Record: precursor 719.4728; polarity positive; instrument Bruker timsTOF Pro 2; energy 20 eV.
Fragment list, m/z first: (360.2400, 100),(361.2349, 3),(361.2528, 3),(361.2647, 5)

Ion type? [2M+H]+. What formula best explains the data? C19H29N5O2. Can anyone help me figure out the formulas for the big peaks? 360.2400 C19H30N5O2+.
